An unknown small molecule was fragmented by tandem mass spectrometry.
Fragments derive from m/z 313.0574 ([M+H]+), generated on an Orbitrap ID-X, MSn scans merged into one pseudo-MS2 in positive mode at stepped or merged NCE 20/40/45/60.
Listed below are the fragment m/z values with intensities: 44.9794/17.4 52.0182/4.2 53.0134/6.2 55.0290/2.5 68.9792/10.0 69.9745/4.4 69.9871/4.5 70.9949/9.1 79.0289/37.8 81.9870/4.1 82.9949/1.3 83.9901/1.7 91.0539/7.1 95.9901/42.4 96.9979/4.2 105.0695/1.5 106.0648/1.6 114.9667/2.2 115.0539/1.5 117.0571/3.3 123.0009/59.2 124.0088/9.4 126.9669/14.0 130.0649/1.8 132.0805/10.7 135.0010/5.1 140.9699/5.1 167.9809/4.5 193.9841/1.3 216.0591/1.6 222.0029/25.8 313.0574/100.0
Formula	C15H12N4S2
Smiles	c1ccc(CCc2nnc3sc(-c4cccs4)nn23)cc1
